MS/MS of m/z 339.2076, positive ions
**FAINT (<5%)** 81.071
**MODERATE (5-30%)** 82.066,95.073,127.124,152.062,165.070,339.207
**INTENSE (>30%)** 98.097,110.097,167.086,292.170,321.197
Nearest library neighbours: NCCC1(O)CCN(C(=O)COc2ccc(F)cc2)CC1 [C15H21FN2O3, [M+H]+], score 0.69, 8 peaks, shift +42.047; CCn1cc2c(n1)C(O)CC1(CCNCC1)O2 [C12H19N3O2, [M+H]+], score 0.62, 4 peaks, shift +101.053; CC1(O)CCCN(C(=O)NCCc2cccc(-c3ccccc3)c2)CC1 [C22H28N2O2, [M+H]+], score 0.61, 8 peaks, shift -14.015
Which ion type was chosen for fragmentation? [M+H]+
Molecular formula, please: C21H26N2O2
Exercise: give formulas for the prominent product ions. 321.197 C21H25N2O+; 292.170 C20H22NO+; 167.086 C13H11+; 110.097 C7H12N+; 98.097 C6H12N+
Q: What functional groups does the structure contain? amide, alcohol, secondary amine, benzene ring, piperidine
Structure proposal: CC(NC(=O)Cc1ccc(-c2ccccc2)cc1)C1(O)CCNCC1
MS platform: Bruker timsTOF Pro 2
Collision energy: 20/40/60 eV combined
Collision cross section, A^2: 190.8
